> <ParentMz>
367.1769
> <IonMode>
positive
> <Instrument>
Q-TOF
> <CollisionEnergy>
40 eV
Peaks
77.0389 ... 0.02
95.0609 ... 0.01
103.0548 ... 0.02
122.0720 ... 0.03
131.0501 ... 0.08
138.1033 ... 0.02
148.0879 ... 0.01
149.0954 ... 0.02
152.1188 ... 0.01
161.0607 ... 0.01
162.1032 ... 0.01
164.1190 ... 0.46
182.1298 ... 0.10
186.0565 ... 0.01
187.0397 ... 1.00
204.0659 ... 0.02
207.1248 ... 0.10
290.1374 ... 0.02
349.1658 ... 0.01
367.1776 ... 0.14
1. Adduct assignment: [M+H]+
2. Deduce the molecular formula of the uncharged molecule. C20H22N4O3
3. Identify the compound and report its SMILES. CC(C)c1nc2n(n1)CC(NC(=O)c1ccc(Oc3ccccc3)o1)CC2
